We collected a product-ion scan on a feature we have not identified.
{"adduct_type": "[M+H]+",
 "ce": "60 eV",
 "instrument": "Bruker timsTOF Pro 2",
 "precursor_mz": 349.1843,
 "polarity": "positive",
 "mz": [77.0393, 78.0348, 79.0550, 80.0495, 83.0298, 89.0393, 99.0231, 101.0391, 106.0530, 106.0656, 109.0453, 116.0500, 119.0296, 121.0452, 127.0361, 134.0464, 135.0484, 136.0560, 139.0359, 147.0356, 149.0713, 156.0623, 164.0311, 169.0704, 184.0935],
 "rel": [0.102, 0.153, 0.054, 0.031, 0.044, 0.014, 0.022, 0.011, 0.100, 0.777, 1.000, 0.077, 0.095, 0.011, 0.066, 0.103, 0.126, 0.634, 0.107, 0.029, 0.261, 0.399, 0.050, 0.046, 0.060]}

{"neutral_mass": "348.1762", "fragments": "156.0623 C8H8F2N+; 149.0713 C8H9N2O+; 136.0560 C8H7FN+; 109.0453 C7H6F+; 106.0656 C7H8N+", "formula": "C18H22F2N4O", "smiles": "CC(NC(=O)NCC(c1c(F)cccc1F)N(C)C)c1cccnc1"}
